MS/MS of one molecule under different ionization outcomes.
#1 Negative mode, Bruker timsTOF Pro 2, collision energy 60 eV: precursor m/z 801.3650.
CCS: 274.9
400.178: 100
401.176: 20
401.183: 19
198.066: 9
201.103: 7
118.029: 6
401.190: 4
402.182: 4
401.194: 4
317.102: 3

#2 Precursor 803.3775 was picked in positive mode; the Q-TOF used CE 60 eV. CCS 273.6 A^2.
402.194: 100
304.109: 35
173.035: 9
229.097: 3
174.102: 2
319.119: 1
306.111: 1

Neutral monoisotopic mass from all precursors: 401.1861 from 801.3650 as [2M-H]-, 401.1851 from 803.3775 as [2M+H]+.
From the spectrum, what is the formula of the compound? C23H23N5O2
Interpreted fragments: from the [2M-H]- precursor, 400.178 C23H22N5O2-, 201.103 C12H13N2O-, 198.066 C11H8N3O-, 118.029 C7H4NO-
Identify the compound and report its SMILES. Cn1ccnc1-c1cccc(NC(=O)c2ccccc2-c2nc(C(C)(C)C)no2)c1
What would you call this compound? 2-(3-tert-butyl-1,2,4-oxadiazol-5-yl)-N-[3-(1-methyl-1H-imidazol-2-yl)phenyl]benzamide
